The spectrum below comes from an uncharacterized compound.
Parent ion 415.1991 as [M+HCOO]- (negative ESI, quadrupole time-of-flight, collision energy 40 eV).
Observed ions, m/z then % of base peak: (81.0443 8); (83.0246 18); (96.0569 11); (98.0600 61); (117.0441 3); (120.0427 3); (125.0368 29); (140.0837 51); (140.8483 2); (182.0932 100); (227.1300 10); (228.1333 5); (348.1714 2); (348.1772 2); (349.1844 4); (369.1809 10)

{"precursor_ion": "C21H27N4O5-", "formula": "C20H26N4O3", "rdbe": "10", "groups": "urea, benzene ring, morpholine", "smiles": "Cc1ccccc1C1CC(NC(=O)N2CC(C)OC(c3nnc(C)o3)C2)C1"}
